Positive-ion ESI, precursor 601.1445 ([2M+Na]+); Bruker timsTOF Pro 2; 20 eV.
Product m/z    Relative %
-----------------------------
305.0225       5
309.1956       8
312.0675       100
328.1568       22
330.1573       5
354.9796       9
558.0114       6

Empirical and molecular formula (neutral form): C12H16FNO4S
Main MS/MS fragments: 312.0675 C12H16FNNaO4S+
